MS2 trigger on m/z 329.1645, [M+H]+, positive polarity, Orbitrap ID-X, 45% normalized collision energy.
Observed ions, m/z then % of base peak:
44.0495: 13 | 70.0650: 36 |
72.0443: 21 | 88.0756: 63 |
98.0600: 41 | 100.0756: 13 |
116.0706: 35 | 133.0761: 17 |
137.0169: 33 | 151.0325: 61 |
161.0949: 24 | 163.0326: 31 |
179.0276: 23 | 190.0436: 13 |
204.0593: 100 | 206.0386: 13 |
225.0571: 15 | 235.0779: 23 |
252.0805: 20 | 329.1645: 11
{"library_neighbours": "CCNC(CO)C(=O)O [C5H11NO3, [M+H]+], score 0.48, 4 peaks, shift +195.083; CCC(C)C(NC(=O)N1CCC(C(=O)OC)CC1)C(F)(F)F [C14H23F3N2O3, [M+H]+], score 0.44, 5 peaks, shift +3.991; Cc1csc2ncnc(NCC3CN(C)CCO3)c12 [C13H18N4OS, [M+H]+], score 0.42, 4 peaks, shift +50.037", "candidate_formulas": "C14H24N4O3S (+1.0 ppm), C13H26ClFN2O4 (+2.2 ppm), C13H29ClN2O3S (-4.6 ppm); 21 CHNOPSFCl formulas within 5 ppm", "formula": "C14H24N4O3S", "smiles": "CC(C)NS(=O)(=O)c1cnccc1N1CCN(CCO)CC1"}
